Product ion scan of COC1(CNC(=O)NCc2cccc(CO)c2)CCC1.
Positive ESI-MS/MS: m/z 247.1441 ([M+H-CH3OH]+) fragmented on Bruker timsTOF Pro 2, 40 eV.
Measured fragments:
67.0543|22  77.0390|21  84.0809|34  91.0543|25  105.0701|9  121.0653|100  141.0709|9  146.0606|9
